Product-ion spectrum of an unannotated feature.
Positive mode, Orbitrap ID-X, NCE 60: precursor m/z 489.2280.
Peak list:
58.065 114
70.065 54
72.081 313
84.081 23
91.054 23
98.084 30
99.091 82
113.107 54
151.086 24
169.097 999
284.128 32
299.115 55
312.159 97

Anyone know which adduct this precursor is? [M+H]+. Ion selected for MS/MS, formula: C23H33N6O4S+. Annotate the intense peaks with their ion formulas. 113.107 C6H13N2+; 99.091 C5H11N2+; 98.084 C5H10N2+; 72.081 C4H10N+; 70.065 C4H8N+; 58.065 C3H8N+. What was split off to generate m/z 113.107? C17H20N4O4S. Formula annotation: C23H32N6O4S. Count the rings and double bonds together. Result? 11. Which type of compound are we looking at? Benzene and substituted derivatives / Benzenesulfonamides. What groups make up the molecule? tertiary amine, sulfonamide, benzene ring, piperazine, imidazole. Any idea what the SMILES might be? CCCc1nc(C)c2c(=O)nc(-c3cc(S(=O)(=O)N4CCN(CC)CC4)ccc3OCC)[nH]n12.
